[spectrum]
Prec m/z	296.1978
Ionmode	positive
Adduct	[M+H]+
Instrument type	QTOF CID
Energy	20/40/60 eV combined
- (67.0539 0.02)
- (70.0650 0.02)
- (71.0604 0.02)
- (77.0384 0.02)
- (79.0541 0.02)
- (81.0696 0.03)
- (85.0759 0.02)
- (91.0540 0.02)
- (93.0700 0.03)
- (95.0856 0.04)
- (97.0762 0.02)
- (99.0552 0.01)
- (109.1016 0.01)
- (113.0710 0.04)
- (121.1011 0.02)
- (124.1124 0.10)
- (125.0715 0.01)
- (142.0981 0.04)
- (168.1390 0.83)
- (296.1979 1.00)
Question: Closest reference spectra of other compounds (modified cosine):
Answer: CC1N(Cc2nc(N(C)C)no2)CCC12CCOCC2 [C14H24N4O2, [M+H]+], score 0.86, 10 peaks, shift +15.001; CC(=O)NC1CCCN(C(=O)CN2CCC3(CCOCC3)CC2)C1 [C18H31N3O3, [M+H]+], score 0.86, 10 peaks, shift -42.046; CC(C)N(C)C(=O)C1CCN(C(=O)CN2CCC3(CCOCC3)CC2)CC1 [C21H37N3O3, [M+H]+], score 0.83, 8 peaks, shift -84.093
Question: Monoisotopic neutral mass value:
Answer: 295.1896
Question: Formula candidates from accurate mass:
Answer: C15H25N3O3 (+3.2 ppm), C15H25F4N (-6.1 ppm), C9H26N7O2P (+6.7 ppm), C15H28ClF2N (+9.1 ppm); 14 CHNOPSFCl formulas within 10 ppm
Question: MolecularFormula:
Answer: C15H25N3O3
Question: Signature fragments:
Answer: 70.0650 = pyrrolinium (proline/pyrrolidine immonium)
Question: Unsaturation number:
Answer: 5
Question: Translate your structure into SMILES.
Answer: CC1N(CC(=O)N2CCNC(=O)C2)CCC12CCOCC2
